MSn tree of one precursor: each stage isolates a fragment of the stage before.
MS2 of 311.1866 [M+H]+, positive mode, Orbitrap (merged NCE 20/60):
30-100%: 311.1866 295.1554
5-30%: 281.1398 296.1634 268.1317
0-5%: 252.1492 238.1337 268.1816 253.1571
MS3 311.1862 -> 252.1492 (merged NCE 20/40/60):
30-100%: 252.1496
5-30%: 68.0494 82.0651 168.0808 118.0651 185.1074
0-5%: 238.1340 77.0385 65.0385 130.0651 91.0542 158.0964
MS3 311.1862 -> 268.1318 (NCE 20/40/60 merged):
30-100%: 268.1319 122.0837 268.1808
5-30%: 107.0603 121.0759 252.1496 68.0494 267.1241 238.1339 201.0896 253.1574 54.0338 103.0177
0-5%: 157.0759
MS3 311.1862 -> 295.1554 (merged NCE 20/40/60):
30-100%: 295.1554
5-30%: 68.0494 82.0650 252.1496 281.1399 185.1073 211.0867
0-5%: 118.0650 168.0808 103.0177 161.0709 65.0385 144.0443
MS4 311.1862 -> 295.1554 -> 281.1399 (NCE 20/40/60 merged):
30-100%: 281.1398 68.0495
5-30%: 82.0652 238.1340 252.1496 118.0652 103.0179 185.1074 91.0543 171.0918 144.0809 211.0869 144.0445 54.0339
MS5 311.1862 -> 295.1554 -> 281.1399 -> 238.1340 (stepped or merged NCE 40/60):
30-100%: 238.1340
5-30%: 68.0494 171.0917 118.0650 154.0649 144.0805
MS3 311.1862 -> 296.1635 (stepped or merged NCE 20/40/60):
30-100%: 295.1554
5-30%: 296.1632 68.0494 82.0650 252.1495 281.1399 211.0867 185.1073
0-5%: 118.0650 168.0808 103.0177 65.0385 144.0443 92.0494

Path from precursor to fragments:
C18H23N4O+ -(C2H5NO)-> C16H18N3+
C18H23N4O+ -(C3H7)-> C15H16N4O+
C18H23N4O+ -(CH4)-> C17H19N4O+ -(CH2)-> C16H17N4O+ -(CHNO)-> C15H16N3+
C18H23N4O+ -(CH3)-> C17H20N4O+
Composition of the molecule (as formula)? C18H22N4O
Predicted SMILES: CC(C)(C)c1cc(Nc2ccc(C(N)=O)cc2)nc(C2CC2)n1
